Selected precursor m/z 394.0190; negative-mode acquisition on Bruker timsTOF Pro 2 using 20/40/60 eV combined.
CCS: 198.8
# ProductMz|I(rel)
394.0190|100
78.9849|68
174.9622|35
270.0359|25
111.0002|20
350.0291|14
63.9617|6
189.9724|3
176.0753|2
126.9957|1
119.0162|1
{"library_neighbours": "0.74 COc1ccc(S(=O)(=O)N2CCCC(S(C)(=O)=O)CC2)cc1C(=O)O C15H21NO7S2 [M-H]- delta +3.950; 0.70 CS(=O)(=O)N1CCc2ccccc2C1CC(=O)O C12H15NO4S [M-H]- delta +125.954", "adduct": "[M-H]-", "formula": "C14H18ClNO6S2", "fragments": "350.0291 C13H17ClNO4S2-, 270.0359 C12H13ClNO2S-, 174.9622 C6H4ClO2S-, 111.0002 C6H4Cl-, 78.9849 CH3O2S-, 63.9617 O2S-", "neutral_losses": "CO2 (carbon dioxide) to 350.0291", "smiles": "c1cc(C(=O)O)cc(Cl)c1S(=O)(=O)N1CCC(CS(C)(=O)=O)CC1", "name": "3-chloro-4-{[4-(methanesulfonylmethyl)piperidin-1-yl]sulfonyl}benzoic acid"}
